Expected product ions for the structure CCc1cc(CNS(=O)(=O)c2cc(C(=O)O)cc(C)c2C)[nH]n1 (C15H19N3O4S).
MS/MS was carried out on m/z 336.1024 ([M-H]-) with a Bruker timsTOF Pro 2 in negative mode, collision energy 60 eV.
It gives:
184.0445 6 C8H10NO2S-
184.0403 5
121.0668 3 C8H9O-
79.9805 100 H2NO2S-
78.9722 7 HNO2S-
63.9620 5 O2S-
Collision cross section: 181.6
